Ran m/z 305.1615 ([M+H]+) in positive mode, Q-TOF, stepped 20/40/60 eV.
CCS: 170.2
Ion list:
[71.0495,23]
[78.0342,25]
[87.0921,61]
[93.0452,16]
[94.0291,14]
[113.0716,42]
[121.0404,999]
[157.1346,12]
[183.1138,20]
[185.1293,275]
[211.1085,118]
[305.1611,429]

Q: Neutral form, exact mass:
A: 304.1535
Q: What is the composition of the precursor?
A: C15H21N4O3+
Q: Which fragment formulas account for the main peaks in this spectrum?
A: 211.1085 C10H15N2O3+, 185.1293 C9H17N2O2+, 121.0404 C6H5N2O+
Q: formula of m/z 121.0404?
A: C6H5N2O+
Q: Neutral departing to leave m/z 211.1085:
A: C5H6N2
Q: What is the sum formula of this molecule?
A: C15H20N4O3
Q: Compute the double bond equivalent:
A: 8
Q: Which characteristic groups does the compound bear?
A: amide, urea, pyridine, piperazine
Q: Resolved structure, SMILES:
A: O=C(Nc1cccnc1)N1CCN(C(=O)C2CCCO2)CC1
Q: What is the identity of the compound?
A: 4-(oxolane-2-carbonyl)-N-(pyridin-3-yl)piperazine-1-carboxamide
